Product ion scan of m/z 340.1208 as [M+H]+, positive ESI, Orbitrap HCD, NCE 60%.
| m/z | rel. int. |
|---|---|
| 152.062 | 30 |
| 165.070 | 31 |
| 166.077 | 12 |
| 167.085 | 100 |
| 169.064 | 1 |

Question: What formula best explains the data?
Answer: C19H18ClN3O
Question: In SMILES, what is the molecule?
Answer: Cc1c(Cl)c(C(=O)NC(c2ccccc2)c2ccccc2)nn1C
Question: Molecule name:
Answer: N-benzhydryl-4-chloro-1,5-dimethylpyrazole-3-carboxamide
